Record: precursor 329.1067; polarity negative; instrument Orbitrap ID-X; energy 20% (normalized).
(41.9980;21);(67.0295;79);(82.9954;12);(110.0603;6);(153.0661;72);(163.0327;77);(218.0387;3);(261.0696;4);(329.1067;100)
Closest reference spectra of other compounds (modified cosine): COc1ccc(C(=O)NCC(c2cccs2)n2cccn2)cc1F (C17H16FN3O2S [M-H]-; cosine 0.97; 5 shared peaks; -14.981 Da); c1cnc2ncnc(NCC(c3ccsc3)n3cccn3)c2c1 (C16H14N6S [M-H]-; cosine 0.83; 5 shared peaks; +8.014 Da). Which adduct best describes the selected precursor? [M-H]-. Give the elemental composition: C16H18N4O2S. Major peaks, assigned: 163.0327 C8H7N2S-, 153.0661 C7H9N2O2-, 67.0295 C3H3N2-. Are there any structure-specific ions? 41.9980 = cyanate. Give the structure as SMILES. Cc1noc(C)c1CC(=O)NCC(c1cccs1)n1cccn1.
